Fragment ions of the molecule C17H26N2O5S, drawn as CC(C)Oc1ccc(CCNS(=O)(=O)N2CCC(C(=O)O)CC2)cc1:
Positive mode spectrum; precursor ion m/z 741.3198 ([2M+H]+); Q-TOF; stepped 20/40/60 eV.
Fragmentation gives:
115.0558 = 514 C9H7+,
121.0628 = 476 C8H9O+,
129.0689 = 1000 C10H9+,
157.1030 = 715,
174.1266 = 958,
200.1091 = 501 C10H18NOS+
